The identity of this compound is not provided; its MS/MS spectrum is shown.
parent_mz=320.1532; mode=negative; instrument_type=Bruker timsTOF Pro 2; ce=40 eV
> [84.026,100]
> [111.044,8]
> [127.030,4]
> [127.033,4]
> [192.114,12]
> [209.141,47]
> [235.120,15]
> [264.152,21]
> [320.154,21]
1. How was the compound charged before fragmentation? [M-H]-
2. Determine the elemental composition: C15H20FN5O2
3. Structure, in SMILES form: Cn1c(CC2CCCCC2NC(=O)c2cc(F)c[nH]2)n[nH]c1=O
